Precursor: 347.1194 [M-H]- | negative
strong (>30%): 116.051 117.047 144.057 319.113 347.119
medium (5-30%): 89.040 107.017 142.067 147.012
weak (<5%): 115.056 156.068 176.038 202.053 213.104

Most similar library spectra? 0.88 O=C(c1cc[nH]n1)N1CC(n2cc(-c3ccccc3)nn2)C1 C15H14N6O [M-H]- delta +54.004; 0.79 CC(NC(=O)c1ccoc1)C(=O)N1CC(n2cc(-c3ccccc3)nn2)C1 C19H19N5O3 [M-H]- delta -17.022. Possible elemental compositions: C11H15F3N8O2 (-0.9 ppm), C16H20N4O3S (+3.1 ppm), C11H20F4N4O2S (+6.8 ppm); 86 CHNOPSFCl formulas within 10 ppm. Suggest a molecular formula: C16H20N4O3S. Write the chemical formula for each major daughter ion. 176.038 C6H10NO3S-, 147.012 C5H7O3S-, 144.057 C8H6N3-, 107.017 C3H7O2S-. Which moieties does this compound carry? amide, sulfone, benzene ring. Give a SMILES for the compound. CC(C)S(=O)(=O)CC(=O)N1CC(n2cc(-c3ccccc3)nn2)C1. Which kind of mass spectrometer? Bruker timsTOF Pro 2. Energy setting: stepped 20/40/60 eV. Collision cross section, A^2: 183.2.
